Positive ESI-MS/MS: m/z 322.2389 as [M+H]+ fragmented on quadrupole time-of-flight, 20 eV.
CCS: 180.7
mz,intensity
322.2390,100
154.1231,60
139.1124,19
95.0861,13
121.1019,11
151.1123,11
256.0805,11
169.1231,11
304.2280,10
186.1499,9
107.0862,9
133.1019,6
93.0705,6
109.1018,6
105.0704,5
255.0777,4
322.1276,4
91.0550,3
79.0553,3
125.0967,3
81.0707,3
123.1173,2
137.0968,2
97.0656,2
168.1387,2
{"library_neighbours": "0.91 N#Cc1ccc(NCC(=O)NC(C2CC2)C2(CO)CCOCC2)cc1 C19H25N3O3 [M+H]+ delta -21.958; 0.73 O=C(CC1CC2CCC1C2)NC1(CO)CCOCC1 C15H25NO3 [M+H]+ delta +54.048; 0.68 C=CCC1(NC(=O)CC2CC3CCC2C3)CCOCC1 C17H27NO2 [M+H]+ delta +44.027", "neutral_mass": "321.2304", "formula": "C19H31NO3", "smiles": "O=C(CC1CC2CCC1C2)NC(C1CC1)C1(CO)CCOCC1"}
